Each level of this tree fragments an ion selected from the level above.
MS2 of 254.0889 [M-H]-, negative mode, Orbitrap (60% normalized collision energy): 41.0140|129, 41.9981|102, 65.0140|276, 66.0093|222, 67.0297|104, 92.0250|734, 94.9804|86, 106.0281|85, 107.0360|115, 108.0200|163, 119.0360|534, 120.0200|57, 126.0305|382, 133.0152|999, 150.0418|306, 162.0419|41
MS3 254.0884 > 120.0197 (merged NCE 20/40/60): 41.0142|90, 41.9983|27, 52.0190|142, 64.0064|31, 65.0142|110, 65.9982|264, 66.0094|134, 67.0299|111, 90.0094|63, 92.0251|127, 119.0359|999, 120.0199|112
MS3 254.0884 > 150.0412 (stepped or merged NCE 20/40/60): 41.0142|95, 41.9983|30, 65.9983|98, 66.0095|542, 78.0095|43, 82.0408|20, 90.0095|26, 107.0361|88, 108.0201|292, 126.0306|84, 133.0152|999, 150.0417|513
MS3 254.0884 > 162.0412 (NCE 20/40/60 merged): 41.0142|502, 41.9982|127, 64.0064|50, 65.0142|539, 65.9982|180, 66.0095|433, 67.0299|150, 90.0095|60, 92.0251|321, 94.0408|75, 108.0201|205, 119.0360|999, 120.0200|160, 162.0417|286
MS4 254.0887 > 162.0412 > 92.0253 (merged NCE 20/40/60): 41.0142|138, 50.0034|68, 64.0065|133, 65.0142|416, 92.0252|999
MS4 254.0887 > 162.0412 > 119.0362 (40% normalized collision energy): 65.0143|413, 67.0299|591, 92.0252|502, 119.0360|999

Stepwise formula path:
C9H12N5O4- -(C4H10N2O3)-> C5H2N3O-
C9H12N5O4- -(C4H8O3)-> C5H4N5O-
C9H12N5O4- -(C3H8O3)-> C6H4N5O- -(CHNO)-> C5H3N4-
Molecular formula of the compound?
C9H13N5O4
Structure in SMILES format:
Nc1nc(=O)c2ncn(COC(CO)CO)c2[nH]1
Name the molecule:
Ganciclovir
Documented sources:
Homo sapiens, Acremonium persicinum
